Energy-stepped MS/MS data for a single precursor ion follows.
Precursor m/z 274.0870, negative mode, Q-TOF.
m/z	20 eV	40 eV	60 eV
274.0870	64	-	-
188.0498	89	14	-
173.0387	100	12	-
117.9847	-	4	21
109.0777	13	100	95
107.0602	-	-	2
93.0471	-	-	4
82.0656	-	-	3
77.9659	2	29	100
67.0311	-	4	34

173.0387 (C6H9N2O2S-) is most intense at low collision energy but is overtaken by 77.9659 (NO2S-) at high collision energy.
adduct: [M-H]-
fragments: 188.0498 C6H10N3O2S-; 173.0387 C6H9N2O2S-; 109.0777 C6H9N2-; 77.9659 NO2S-; 67.0311 C3H3N2-
formula: C10H17N3O4S
smiles: CC(C)n1cc(S(=O)(=O)NC(C)(C)C(=O)O)cn1
